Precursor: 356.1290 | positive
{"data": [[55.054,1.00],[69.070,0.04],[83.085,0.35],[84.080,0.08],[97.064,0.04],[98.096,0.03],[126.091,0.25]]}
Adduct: [M+H]+
Candidate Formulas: C17H23Cl2N3O (-0.3 ppm), C13H24ClFN3O3P (-3.0 ppm), C14H27FNO2PS2 (+3.5 ppm), C14H22N5O2PS (-4.1 ppm), C15H28Cl2NO2P (-4.9 ppm); 43 CHNOPSFCl formulas within 5 ppm
Formula: C17H23Cl2N3O
Diagnostic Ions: 84.080 = tetrahydropyridinium (piperidine type)
Smiles: CC1CCN(C(=O)N2CCN(c3cc(Cl)ccc3Cl)CC2)CC1
Instrument: Orbitrap ID-X
Collision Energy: NCE 60
